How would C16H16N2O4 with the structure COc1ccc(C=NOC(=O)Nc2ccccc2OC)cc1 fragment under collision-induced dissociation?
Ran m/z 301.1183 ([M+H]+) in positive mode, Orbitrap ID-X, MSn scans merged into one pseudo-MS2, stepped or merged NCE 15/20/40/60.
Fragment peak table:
65.0386 (26, C5H5+), 77.0386 (27, C6H5+), 80.0494 (34, C5H6N+), 92.0256 (31, C6H4O+), 95.0491 (28, C6H7O+), 109.0522 (100, C6H7NO+), 124.0757 (93, C7H10NO+), 134.0601 (65, C8H8NO+)
